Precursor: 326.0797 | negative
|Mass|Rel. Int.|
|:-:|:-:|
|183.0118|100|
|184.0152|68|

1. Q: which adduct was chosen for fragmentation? [M+Cl]-
2. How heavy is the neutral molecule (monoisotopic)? 291.1107
3. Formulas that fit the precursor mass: C15H17NO5 (-1.3 ppm), C7H19ClFN5O4 (-2.3 ppm), C10H17F4NO4 (+3.2 ppm), C8H17N7O3S (-3.6 ppm); 15 CHNOPSFCl formulas within 5 ppm
4. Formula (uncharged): C15H17NO5
5. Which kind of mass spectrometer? Orbitrap ID-X
6. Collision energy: 60% (normalized)
